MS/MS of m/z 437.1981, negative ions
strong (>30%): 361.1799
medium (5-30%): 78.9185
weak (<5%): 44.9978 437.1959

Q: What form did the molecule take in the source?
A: [M+HCOO]-
Q: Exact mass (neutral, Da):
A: 392.1999
Q: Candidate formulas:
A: C22H29FO5 (0.0 ppm), C15H32ClF3N4S (+2.7 ppm), C12H31Cl2FN8O (+4.3 ppm), C11H31ClFN8O2P (+4.8 ppm); 37 CHNOPSFCl formulas within 5 ppm
Q: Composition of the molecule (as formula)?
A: C22H29FO5
Q: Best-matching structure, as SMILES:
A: C1C2C3CCC4=CC(=O)C=CC4(C)C3(F)C(O)CC2(C)C(O)(C(=O)CO)C1C
Q: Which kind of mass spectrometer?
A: Orbitrap ID-X
Q: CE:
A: 20% (normalized)
